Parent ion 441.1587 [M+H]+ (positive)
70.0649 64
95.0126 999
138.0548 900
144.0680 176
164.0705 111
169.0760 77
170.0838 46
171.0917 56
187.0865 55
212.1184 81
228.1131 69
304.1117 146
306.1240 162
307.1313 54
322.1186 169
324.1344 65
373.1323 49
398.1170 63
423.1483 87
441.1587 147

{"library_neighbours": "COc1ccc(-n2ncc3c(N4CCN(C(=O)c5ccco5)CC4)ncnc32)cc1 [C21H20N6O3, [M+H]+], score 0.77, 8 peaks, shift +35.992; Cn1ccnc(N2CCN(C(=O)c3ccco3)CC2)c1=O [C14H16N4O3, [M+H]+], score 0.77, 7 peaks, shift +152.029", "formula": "C22H24N4O4S", "fragments": "144.0680 C9H8N2+; 138.0548 C7H8NO2+; 95.0126 C5H3O2+", "rdbe": "13", "smiles": "O=C(c1ccco1)N1CCN(c2ccc3cc(S(=O)(=O)N4CCCC4)ccc3n2)CC1", "name": "2-[4-(FURAN-2-CARBONYL)PIPERAZIN-1-YL]-6-(PYRROLIDINE-1-SULFONYL)QUINOLINE", "instrument": "Orbitrap ID-X", "collision_energy": "NCE 45"}
